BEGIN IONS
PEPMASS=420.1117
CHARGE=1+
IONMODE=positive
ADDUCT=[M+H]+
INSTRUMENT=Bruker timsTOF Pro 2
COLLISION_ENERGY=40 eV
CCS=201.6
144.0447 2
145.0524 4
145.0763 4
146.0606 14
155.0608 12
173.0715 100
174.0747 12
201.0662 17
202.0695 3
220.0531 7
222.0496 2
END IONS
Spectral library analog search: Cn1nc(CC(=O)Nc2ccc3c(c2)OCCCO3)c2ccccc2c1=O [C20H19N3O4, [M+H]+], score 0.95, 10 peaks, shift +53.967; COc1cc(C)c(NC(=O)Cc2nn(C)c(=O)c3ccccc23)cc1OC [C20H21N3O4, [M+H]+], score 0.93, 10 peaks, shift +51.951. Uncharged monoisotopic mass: 419.1037. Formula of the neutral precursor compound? C23H18ClN3O3. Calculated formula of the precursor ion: C23H19ClN3O3+. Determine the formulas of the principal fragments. 220.0531 C12H11ClNO+, 201.0662 C11H9N2O2+, 173.0715 C10H9N2O+, 155.0608 C10H7N2+, 145.0763 C9H9N2+. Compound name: N-[4-(2-chlorophenoxy)phenyl]-2-(3-methyl-4-oxo-3,4-dihydrophthalazin-1-yl)acetamide. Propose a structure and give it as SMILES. Cn1nc(CC(=O)Nc2ccc(Oc3ccccc3Cl)cc2)c2ccccc2c1=O.
